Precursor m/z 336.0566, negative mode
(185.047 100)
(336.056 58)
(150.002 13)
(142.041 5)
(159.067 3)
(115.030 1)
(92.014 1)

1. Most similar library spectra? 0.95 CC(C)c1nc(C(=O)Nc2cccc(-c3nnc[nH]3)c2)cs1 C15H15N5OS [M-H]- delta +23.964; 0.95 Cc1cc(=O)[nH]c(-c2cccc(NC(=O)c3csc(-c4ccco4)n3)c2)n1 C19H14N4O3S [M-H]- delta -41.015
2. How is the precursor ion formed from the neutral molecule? [M-H]-
3. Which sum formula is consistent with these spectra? C16H11N5O2S
4. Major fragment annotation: 185.047 C9H5N4O-, 150.002 C7H4NOS-, 142.041 C8H4N3-
5. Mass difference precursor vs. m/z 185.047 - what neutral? C7H5NOS
6. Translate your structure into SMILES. O=C(Nc1cccc(-c2nnc[nH]2)c1)c1csc(-c2ccoc2)n1
7. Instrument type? Bruker timsTOF Pro 2
8. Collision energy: stepped 20/40/60 eV
9. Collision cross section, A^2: 188.1
